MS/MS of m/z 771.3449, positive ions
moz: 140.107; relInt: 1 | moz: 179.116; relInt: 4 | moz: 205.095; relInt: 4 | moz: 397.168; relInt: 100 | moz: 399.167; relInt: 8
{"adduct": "[2M+Na]+", "neutral_mass": "374.1776", "formula": "C19H26N4O2S", "fragments": "179.116 C8H16N2NaO+", "groups": "amide, lactam, nitrile, thioether, pyridine", "smiles": "Cc1nc(SCC(=O)NCCN2CCCCCC2=O)c(C#N)c(C)c1C", "instrument": "Bruker timsTOF Pro 2", "collision_energy": "60 eV", "ccs": "271.8"}
